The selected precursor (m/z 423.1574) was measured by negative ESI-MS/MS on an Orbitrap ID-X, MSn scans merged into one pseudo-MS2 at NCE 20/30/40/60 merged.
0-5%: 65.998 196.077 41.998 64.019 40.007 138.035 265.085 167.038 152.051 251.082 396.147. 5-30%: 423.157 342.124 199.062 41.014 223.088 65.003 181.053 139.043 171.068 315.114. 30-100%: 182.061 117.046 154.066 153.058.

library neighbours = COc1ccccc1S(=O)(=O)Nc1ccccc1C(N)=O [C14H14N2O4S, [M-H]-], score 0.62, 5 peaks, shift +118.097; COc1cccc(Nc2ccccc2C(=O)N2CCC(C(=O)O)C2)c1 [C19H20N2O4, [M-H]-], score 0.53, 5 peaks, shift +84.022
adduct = [M-H]-
formula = C24H20N6O2
precursor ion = C24H19N6O2-
fragments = 223.088 C14H11N2O-, 199.062 C10H7N4O-, 117.046 C7H5N2-
diagnostic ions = 41.998 = cyanate
rdbe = 18
smiles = Cc1ccc(-c2cc(C(=O)NCc3nncn3-c3ccccc3)c3c(C)noc3n2)cc1
